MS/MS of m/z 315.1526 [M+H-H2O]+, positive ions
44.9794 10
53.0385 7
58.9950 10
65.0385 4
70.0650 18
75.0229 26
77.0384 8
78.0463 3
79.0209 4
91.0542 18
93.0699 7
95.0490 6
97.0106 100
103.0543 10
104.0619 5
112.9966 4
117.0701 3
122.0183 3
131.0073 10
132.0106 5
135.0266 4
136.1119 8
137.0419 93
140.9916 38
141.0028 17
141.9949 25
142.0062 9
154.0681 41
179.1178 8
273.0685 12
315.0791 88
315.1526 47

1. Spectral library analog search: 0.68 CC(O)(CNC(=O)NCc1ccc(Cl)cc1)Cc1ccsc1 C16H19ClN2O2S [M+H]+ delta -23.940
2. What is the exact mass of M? 332.1558
3. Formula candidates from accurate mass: C12H23F3N2O5 (-0.1 ppm), C18H24N2O2S (+0.1 ppm), C10H20N8O5 (+0.7 ppm), C17H26ClFO3 (+1.3 ppm), C15H22F6O (-4.8 ppm); 28 CHNOPSFCl formulas within 5 ppm
4. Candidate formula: C18H24N2O2S
5. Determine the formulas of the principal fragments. 154.0681 C8H12NS+, 137.0419 C8H9S+, 97.0106 C5H5S+, 91.0542 C7H7+, 75.0229 C6H3+
6. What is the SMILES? CC(O)(CNC(=O)NCCCc1ccccc1)Cc1ccsc1
7. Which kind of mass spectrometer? Orbitrap ID-X, MSn scans merged into one pseudo-MS2
8. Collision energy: stepped or merged NCE 20/30/40/60
